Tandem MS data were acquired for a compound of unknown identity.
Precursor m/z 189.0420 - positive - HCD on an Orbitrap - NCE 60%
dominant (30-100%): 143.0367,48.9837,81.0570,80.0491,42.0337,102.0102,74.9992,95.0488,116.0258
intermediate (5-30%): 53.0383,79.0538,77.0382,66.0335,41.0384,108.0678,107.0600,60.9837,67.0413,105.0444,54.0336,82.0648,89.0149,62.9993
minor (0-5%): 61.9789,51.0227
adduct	[M+H]+
neutral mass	188.0353
precursor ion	C7H10ClN2O2+
fragments	143.0367 C6H8ClN2+, 108.0678 C6H8N2+, 107.0600 C6H7N2+, 105.0444 C6H5N2+, 80.0491 C5H6N+
neutral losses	CH2O2 (formic acid (or H2O + CO)) to 143.0367
formula	C7H9ClN2O2
rdbe	4
groups	carboxylic acid, pyrazole, aryl chloride
smiles	Cc1nn(CC(=O)O)c(C)c1Cl
